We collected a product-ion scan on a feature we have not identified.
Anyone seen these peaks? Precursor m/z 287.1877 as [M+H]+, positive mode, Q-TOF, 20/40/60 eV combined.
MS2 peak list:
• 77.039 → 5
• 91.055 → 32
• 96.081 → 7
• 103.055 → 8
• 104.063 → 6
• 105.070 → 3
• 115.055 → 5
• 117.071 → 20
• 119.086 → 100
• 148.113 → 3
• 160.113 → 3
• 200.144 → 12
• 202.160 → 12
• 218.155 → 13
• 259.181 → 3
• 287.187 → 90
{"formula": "C16H22N4O", "smiles": "c1(C)ccc(CCN2CCC(O)(Cn3ccnn3)C2)cc1"}
